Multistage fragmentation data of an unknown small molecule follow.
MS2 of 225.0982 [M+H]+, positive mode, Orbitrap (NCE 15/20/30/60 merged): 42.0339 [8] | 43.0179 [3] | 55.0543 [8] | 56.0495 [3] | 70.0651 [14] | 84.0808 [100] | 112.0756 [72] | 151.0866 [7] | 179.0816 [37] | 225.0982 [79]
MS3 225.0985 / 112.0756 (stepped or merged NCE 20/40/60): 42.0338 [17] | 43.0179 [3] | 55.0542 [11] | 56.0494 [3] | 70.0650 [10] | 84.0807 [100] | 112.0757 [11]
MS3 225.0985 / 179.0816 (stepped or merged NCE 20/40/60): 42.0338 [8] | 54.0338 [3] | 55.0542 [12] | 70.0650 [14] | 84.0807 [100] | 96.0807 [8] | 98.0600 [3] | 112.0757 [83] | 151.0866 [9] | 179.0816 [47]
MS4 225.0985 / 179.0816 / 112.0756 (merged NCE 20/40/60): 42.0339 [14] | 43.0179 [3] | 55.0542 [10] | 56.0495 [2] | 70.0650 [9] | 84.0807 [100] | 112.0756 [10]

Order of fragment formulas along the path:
C9H13N4O3+, minus C3H3N3O2 gives C6H10NO+
C9H13N4O3+, minus H2N2O gives C9H11N2O2+, minus C3HNO gives C6H10NO+
Q: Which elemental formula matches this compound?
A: C9H12N4O3
Q: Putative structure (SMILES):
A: O=C(O)c1cn(CC(=O)N2CCCC2)nn1
